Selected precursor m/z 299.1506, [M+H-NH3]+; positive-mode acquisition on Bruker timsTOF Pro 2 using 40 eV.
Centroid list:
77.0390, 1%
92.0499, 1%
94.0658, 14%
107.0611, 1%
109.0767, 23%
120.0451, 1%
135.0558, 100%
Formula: C16H21N5O2
Smiles: COc1ccc(CN2CC(C(N)=O)C(c3cnn(C)c3)C2)cn1
